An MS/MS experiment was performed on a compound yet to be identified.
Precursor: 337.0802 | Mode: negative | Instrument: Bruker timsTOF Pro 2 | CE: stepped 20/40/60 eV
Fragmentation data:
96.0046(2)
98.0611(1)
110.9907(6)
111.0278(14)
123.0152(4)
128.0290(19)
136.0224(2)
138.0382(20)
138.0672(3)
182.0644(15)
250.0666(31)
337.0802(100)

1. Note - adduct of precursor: [M-H]-
2. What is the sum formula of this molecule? C14H18N4O2S2
3. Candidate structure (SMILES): CCc1nnc(NC(=O)N2CC(C)OC(c3ccsc3)C2)s1
